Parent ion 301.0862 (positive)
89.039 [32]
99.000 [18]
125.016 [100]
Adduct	[M+H]+
Formula	C15H13ClN4O
Fragments	125.016 C7H6Cl+; 89.039 C7H5+
Diagnostic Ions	125.016 = chlorobenzyl
Name	1-[(4-chlorophenyl)methyl]-5-(prop-2-en-1-yl)-1H,4H,5H-pyrazolo[3,4-d]pyrimidin-4-one
Smiles	C=CCn1cnc2c(cnn2Cc2ccc(Cl)cc2)c1=O
Instrument	Bruker timsTOF Pro 2
Collision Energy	60 eV
